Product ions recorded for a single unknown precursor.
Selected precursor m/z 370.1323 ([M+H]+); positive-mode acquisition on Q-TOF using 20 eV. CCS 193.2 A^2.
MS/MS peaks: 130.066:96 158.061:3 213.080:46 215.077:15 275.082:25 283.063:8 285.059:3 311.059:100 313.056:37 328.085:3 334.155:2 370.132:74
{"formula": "C20H20ClN3O2", "groups": "amide; benzene ring; indole; aryl chloride", "smiles": "CC(C)NC(=O)c1ccc(Cl)c(NC(=O)Cc2c[nH]c3ccccc23)c1"}
